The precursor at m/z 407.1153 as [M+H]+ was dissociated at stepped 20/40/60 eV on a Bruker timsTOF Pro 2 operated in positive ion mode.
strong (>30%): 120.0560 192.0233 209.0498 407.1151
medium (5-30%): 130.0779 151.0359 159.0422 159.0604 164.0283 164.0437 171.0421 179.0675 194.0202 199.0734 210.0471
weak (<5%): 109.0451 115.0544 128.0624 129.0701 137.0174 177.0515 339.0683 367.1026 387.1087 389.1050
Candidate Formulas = C19H17F3N4OS (+1.2 ppm), C10H17F3N6O8 (+5.0 ppm), C15H19F5O7 (+7.2 ppm); 203 CHNOPSFCl formulas within 10 ppm
Formula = C19H17F3N4OS
Fragments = 209.0498 C8H9N4OS+, 199.0734 C11H10F3+, 192.0233 C8H6N3OS+, 171.0421 C9H6F3+, 159.0422 C8H6F3+
Smiles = Cn1cc(-c2nc(C(=O)NCC3(c4cccc(C(F)(F)F)c4)CC3)cs2)cn1
Name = 2-(1-methyl-1H-pyrazol-4-yl)-N-({1-[3-(trifluoromethyl)phenyl]cyclopropyl}methyl)-1,3-thiazole-4-carboxamide
